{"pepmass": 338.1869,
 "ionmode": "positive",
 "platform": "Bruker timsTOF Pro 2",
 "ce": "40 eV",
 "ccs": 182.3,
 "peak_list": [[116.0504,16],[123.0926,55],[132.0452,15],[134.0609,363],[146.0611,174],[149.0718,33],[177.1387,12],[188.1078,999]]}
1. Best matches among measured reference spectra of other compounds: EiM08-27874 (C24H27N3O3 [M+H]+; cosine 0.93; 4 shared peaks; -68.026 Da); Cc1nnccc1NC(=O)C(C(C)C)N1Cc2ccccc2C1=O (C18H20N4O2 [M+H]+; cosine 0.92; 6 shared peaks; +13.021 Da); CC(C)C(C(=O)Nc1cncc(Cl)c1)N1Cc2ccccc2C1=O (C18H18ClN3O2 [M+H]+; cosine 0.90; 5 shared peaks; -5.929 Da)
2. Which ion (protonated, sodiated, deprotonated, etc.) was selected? [M+H]+
3. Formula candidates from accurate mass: C20H23N3O2 (+1.8 ppm), C12H24F5N3O2 (+2.2 ppm), C18H28NO3P (-3.1 ppm), C16H29ClFNO3 (-7.0 ppm); 29 CHNOPSFCl formulas within 10 ppm
4. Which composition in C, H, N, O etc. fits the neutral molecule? C20H23N3O2
5. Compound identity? (2R)-N-(2,4-dimethylpyridin-3-yl)-3-methyl-2-(1-oxo-2,3-dihydro-1H-isoindol-2-yl)butanamide
6. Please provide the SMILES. c1(C)nccc(C)c1NC(=O)C(C(C)C)N1Cc2ccccc2C1=O
